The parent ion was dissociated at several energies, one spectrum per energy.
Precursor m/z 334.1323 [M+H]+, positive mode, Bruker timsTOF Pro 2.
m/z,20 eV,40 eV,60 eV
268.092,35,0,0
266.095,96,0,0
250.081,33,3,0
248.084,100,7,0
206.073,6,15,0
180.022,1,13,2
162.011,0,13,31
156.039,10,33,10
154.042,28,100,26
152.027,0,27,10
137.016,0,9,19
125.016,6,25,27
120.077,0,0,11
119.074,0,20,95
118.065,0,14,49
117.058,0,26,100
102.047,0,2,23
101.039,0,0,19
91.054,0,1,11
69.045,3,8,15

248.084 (C14H15ClNO+) is most intense at low collision energy but is overtaken by 117.058 (C8H7N+) at high collision energy.
1. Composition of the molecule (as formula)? C17H20ClN3O2
2. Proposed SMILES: O=C(CC1(O)CCC1)NCC(c1ccc(Cl)cc1)n1ccnc1
